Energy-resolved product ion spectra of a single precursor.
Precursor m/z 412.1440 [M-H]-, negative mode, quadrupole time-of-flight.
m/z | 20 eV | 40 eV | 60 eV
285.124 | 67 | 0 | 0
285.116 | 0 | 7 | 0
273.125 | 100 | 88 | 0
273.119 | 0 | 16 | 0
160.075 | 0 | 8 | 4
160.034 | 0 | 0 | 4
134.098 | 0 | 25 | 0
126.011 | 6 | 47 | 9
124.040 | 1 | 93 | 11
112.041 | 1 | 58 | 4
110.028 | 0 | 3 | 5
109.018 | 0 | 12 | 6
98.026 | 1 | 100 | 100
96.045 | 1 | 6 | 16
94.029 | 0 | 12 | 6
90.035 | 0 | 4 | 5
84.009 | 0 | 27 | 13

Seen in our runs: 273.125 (C15H17N2O3-) tops the low-energy scan, 98.026 (C4H4NO2-) tops the high-energy scan.
Exercise: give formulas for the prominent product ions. 285.124 C16H17N2O3-, 273.125 C15H17N2O3-, 134.098 C9H12N-, 126.011 C6H5ClN-, 124.040 C6H6NO2-, 112.041 C5H6NO2-, 98.026 C4H4NO2-, 96.045 C5H6NO-
Give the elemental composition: C22H24ClN3O3
Give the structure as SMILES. c1c(C)cc(C)c(NC(=O)CNC(=O)C2CC(=O)N(c3ccccc3Cl)C2)c1C
